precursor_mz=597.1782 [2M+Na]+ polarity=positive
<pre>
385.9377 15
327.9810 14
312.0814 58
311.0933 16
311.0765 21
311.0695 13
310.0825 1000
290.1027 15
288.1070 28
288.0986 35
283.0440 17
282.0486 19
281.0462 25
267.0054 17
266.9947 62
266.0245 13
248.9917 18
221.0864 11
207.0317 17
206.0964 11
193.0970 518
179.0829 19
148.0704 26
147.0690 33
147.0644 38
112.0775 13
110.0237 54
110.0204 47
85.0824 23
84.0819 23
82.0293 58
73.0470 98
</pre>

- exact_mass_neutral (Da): 287.0940
- Elemental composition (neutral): C11H17N3O4S
- Calculated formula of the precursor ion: C22H34N6NaO8S2+
- SMILES: O=C(c1cc(C)no1)N1CCCC(NS(C)(=O)=O)C1
- Known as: N-[1-(3-methyl-1,2-oxazole-5-carbonyl)piperidin-3-yl]methanesulfonamide
- MS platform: Bruker timsTOF Pro 2
- Energy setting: 60 eV
- CCS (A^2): 221.7
